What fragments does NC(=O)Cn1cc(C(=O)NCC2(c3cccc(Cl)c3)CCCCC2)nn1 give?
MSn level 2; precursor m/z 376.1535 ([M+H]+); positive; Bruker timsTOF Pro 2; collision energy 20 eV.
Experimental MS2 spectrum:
[125.0163, 385] [C7H6Cl+]
[125.0354, 1000]
[139.0317, 321] [C8H8Cl+]
[207.0945, 577] [C13H16Cl+]
[224.1213, 884] [C13H19ClN+]
[321.1375, 446]
[348.1488, 454]
[376.1550, 487] [C18H23ClN5O2+]
